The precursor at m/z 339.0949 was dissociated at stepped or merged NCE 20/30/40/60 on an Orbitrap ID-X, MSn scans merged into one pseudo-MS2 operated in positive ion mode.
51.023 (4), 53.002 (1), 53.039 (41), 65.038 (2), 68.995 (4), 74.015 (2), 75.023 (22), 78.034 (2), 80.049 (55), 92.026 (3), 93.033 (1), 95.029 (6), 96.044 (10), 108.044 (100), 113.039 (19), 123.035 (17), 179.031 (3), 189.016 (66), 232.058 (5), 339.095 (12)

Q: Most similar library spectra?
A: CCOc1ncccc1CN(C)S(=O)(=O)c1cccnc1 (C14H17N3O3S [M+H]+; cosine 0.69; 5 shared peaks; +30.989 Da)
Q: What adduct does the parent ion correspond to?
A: [M+H]+
Q: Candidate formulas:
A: C16H13F3N2O3 (-0.6 ppm), C12H20FN2O4PS (+3.2 ppm), C10H19Cl2F3N4O (-3.5 ppm), C11H22ClF2O5P (+4.4 ppm); 52 CHNOPSFCl formulas within 5 ppm
Q: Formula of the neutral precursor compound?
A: C16H13F3N2O3
Q: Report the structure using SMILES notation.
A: O=C(c1ccc(OC(F)(F)F)cc1)N1CCOc2ncccc2C1
